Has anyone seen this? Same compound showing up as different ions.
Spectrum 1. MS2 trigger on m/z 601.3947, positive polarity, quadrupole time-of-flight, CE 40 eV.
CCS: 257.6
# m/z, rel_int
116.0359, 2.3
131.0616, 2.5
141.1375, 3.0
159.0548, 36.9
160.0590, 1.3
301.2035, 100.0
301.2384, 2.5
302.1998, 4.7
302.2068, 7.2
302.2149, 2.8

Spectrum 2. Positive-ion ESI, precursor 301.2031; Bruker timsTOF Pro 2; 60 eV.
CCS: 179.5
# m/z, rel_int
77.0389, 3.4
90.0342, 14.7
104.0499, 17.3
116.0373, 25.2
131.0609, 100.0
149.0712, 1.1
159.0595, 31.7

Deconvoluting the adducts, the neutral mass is 300.1937 from 601.3947 as [2M+H]+, 300.1958 from 301.2031 as [M+H]+.
formula: C17H24N4O
fragments: from the [M+H]+ precursor, 131.0609 C8H7N2+, 116.0373 C7H4N2+, 77.0389 C6H5+
smiles: CCC(C)N1CCN(C(=O)c2ccc3c(c2)ncn3C)CC1
name: 5-[4-(butan-2-yl)piperazine-1-carbonyl]-1-methyl-1H-1,3-benzodiazole
